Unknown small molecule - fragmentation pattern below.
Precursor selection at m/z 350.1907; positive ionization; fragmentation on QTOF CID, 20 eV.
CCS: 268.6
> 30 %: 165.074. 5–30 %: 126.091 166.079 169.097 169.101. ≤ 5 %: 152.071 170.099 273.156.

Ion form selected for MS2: [M+H]+. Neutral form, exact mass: 349.1824. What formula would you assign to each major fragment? 169.097 C8H13N2O2+; 165.074 C10H13S+; 126.091 C7H12NO+. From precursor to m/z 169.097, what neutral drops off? C10H15NS. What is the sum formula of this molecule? C18H27N3O2S. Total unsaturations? 7. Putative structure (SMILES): CCSc1ccc(C(C)NC(=O)N2CCC(CC(N)=O)CC2)cc1.
